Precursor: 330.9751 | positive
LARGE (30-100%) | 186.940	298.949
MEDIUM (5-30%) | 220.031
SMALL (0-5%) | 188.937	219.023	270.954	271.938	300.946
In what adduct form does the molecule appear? [M+H]+
Elemental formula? C11H11BrN2O3S
Exercise: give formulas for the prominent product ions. 298.949 C10H8BrN2O2S+, 220.031 C10H8N2O2S+, 219.023 C10H7N2O2S+, 186.940 C6H4BrO2+
What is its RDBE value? 7
Top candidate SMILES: COCc1csc(NC(=O)c2oc(Br)cc2C)n1
Which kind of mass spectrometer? Bruker timsTOF Pro 2
CE: 20 eV
Collision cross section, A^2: 227.9
